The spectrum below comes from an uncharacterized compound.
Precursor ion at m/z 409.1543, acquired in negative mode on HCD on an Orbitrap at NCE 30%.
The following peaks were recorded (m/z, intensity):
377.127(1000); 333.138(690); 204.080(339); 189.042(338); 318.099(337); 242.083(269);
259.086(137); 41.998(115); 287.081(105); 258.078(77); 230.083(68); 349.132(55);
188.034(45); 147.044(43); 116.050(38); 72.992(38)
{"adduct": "[M-H]-", "formula": "C26H22N2O3", "class": "Organic acids and derivatives > Carboxylic acids and derivatives > Amino acids, peptides, and analogues", "smiles": "COC(=O)C(Cc1ccccc1)NC(=O)c1cc(-c2ccccc2)nc2ccccc12"}
